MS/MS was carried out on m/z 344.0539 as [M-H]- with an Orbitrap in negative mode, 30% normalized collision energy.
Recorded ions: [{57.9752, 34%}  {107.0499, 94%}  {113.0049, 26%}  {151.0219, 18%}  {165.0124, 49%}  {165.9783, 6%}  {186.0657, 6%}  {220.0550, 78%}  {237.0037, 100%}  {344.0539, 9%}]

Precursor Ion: C16H14N3O2S2-
Formula: C16H15N3O2S2
Groups: amide; benzene ring; thiophene
Name: N-{5-[(4-methylphenoxy)methyl]-1,3,4-thiadiazol-2-yl}-2-(2-thienyl)acetamide
Smiles: c1(NC(=O)Cc2cccs2)nnc(COc2ccc(C)cc2)s1
